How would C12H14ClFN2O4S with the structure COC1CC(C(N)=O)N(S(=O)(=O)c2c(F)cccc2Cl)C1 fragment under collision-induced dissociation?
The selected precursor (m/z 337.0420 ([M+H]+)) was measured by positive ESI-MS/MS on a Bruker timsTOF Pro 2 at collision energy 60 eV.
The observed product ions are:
big peaks: 108.984 [C6H2Cl+] 116.990 128.991 [C6H3ClF+] 144.986 | mid-size peaks: 156.997 192.953 [C6H3ClFO2S+] | small peaks: 74.015 [C6H2+] 93.014 [C6H2F+] 94.021 [C6H3F+]
Collision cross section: 164.3
